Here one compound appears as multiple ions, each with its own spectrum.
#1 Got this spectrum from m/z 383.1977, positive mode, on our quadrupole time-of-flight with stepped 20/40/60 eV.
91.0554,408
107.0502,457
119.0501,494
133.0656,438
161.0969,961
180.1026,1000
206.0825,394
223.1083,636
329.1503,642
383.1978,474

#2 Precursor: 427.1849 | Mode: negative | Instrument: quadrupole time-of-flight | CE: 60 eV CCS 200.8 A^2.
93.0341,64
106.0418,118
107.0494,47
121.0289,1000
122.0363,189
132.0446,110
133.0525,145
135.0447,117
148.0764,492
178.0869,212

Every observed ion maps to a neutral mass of 382.1904 from 383.1977 as [M+H]+; 382.1867 from 427.1849 as [M+HCOO]-.
Question: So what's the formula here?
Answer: C22H26N2O4
Question: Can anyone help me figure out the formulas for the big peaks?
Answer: from the [M+HCOO]- precursor, 178.0869 C10H12NO2-; 148.0764 C9H10NO-; 122.0363 C7H6O2-; 121.0289 C7H5O2-; 106.0418 C7H6O-
Question: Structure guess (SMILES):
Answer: c1ccc(CNC(=O)N2CCOC(c3cccc(O)c3)C2)c(OCC2CC2)c1
